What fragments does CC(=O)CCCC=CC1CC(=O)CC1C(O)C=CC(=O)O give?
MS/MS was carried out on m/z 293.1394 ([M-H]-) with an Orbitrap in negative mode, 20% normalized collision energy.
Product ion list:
57.0342	203	C3H5O-
99.0084	46	C4H3O3-
101.0241	999	C4H5O3-
121.0655	41	C8H9O-
161.0981	30
193.1227	139	C12H17O2-
231.1382	186	C15H19O2-
249.1477	46	C15H21O3-
293.1379	280	C16H21O5-
